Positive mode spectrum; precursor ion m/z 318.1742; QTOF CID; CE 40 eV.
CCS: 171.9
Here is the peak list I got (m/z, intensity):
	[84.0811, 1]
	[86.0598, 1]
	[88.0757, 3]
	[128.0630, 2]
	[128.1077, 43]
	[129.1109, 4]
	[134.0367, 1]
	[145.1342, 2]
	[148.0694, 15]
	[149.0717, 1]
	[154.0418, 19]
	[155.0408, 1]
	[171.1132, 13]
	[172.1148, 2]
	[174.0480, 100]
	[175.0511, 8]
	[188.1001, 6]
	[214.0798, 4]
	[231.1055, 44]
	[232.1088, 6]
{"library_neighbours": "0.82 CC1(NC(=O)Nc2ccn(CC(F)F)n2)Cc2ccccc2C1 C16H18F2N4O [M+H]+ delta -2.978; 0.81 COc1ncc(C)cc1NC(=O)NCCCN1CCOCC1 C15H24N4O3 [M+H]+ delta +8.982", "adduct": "[M+H]+", "formula": "C13H21F2N5O2", "fragments": "231.1055 C9H13F2N4O+; 214.0798 C9H10F2N3O+; 174.0480 C6H6F2N3O+; 171.1132 C8H15N2O2+; 148.0694 C5H8F2N3+; 128.1077 C7H14NO+", "smiles": "CC(CNC(=O)Nc1ccn(CC(F)F)n1)N1CCOCC1"}
